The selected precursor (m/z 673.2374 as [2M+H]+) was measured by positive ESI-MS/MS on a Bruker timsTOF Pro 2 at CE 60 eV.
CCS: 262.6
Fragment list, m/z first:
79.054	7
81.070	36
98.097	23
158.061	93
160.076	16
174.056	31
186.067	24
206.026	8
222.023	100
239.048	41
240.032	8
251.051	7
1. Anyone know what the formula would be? C16H20N2O4S
2. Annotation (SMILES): C1CCOC(CNS(=O)(=O)c2ccc(-c3coc(C)n3)cc2)C1
3. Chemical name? 4-(2-methyl-1,3-oxazol-4-yl)-N-[(oxan-2-yl)methyl]benzene-1-sulfonamide
